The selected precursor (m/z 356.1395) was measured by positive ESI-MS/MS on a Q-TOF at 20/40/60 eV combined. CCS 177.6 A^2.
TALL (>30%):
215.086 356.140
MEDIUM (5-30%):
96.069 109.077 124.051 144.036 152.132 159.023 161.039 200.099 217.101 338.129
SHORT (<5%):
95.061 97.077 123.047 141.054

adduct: [M+H]+
formula: C14H21N5O4S
smiles: Cc1nn(CC(C)C)c(C)c1S(=O)(=O)Nc1cnn(C)c1C(=O)O
